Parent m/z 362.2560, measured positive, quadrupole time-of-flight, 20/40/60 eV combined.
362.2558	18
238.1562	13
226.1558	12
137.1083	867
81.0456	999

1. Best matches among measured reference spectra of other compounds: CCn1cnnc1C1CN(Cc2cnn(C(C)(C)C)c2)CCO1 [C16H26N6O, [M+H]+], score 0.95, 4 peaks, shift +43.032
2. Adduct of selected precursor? [M+H]+
3. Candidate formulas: C19H31N5O2 (+2.6 ppm), C14H31F4N5O (+6.2 ppm), C18H35NO6 (+6.3 ppm), C16H32F5N3 (-8.1 ppm), C24H31N3 (-8.5 ppm); 13 CHNOPSFCl formulas within 10 ppm
4. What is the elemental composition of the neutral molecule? C19H31N5O2
5. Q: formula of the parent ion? C19H32N5O2+
6. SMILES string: CC(C)(C)n1cc(CN2CCN(C(=O)C3CCCCC(=O)N3)CC2)cn1
